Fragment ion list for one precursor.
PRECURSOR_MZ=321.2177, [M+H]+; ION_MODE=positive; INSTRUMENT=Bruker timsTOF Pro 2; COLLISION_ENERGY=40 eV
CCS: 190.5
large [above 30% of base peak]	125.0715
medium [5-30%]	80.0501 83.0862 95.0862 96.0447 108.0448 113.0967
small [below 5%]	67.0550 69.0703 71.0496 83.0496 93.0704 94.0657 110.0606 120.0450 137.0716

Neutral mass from [M+H]+: 321.2177 - 1.0073 = 320.2104 Da.
16 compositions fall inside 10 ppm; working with C18H28N2O3 (+1.3 ppm; RDBE 6).
The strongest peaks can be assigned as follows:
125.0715 C6H9N2O+, loss of C12H20O2
113.0967 C7H13O+, loss of C11H16N2O2
108.0448 C6H6NO+, loss of C12H23NO2
96.0447 C5H6NO+, loss of C13H23NO2
95.0862 C7H11+, loss of C11H18N2O3
83.0862 C6H11+, loss of C12H18N2O3
80.0501 C5H6N+, loss of C13H23NO3
Fragment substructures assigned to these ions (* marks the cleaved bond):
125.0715 *NCc1ccnc(O*)c1
113.0967 *C1CCOCC1(C)C
108.0448 *Cc1ccnc(O*)c1
96.0447 *Oc1cc(*)ccn1
Pretty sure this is C1COCCC1Oc1cc(CNC2CCOCC2(C)C)ccn1 - formula checks out as C18H28N2O3.
